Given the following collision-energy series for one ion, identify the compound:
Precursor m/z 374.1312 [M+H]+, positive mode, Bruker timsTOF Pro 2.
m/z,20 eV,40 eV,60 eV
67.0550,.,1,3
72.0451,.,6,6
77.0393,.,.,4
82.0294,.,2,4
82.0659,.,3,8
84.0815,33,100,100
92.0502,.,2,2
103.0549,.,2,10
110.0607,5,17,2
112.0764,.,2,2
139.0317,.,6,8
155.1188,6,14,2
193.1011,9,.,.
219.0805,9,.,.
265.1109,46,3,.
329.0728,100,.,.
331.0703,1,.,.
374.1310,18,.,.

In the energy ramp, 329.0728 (C14H18ClN2O3S+) starts as the base peak and 84.0815 (C5H10N+) ends as it.
FRAGMENTS: 329.0728 C14H18ClN2O3S+; 265.1109 C14H18ClN2O+; 155.1188 C8H15N2O+; 110.0607 C6H8NO+; 103.0549 C8H7+; 84.0815 C5H10N+
FORMULA: C16H24ClN3O3S
SMILES: C1CCN(C(=O)NCCc2cccc(Cl)c2)CC1S(=O)(=O)N(C)C
